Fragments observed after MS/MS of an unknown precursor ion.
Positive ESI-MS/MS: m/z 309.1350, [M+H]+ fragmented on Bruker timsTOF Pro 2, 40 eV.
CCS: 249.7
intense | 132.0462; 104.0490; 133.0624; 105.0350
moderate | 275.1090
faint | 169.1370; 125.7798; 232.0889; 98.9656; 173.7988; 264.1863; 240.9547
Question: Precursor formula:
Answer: C17H17N4O2+
Question: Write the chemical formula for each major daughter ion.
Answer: 132.0462 C8H6NO+, 105.0350 C7H5O+, 104.0490 C7H6N+
Question: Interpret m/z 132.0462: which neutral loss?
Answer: C9H11N3O
Question: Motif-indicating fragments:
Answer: 105.0350 = benzoyl
Question: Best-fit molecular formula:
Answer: C17H16N4O2
Question: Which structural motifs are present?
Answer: amide; benzene ring
Question: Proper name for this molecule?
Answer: 3-methyl-4-(1-methyl-1H-1,2,3-benzotriazole-5-carbonyl)-3,4-dihydro-2H-1,4-benzoxazine
Question: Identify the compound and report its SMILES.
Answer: CC1COc2ccccc2N1C(=O)c1ccc2c(c1)nnn2C
